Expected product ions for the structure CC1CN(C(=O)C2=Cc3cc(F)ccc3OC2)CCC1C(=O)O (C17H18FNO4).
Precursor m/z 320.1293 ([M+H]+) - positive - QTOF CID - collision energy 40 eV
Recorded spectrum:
Large, > 30 %: 133.046 149.041 177.036
Small, ≤ 5 %: 96.081 101.039
